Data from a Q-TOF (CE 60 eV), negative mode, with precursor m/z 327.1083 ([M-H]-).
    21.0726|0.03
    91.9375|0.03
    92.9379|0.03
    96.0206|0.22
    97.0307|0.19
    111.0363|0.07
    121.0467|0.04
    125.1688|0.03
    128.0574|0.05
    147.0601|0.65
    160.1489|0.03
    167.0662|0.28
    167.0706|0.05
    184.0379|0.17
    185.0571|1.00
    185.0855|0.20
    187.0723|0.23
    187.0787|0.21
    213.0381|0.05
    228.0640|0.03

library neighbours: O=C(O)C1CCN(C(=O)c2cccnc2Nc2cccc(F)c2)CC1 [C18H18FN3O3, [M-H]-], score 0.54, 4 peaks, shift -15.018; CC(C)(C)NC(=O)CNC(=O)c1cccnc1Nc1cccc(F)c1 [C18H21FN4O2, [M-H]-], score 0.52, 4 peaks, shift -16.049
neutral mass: 328.1147
formula: C14H15F3N4O2
precursor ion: C14H14F3N4O2-
fragments: 228.0640 C11H9F3NO-; 187.0723 C10H10F3-; 185.0571 C10H8F3-; 184.0379 C9H5F3N-; 167.0662 C10H9F2-; 147.0601 C10H8F-; 96.0206 C3H2N3O-
